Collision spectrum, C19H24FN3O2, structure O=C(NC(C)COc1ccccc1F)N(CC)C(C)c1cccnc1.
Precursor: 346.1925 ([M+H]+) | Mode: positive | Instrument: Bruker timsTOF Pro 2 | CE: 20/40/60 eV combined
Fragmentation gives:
|m/z (Th)|RelativeIntensity|annotation|
|---|---|---|
|77.039|26|C6H5+|
|78.034|32|C5H4N+|
|79.054|23|C6H7+|
|80.050|155|C5H6N+|
|93.058|129||
|106.066|655||
|108.082|701||
|122.084|31|C7H10N2+|
|129.103|29|C6H13N2O+|
|151.124|75|C9H15N2+|
|170.098|40|C9H13FNO+|
|346.193|1000|C19H25FN3O2+|
Collision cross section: 175.3
